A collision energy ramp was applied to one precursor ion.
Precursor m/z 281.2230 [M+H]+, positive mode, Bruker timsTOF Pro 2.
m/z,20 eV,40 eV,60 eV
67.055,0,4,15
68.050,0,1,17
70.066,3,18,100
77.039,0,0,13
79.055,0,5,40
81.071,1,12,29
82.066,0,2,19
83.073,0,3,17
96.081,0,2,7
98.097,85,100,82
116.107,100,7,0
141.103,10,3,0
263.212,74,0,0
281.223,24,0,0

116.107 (C6H14NO+) dominates at low energy and 70.066 (C4H8N+) at high energy.
Question: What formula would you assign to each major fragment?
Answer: 263.212 C16H27N2O+; 141.103 C7H13N2O+; 116.107 C6H14NO+; 98.097 C6H12N+; 83.073 C5H9N+; 82.066 C5H8N+; 81.071 C6H9+; 79.055 C6H7+
Question: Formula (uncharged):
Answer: C16H28N2O2
Question: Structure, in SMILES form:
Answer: CN(CC1(O)CCC1)C(=O)NCC1(C2CCC2)CCC1
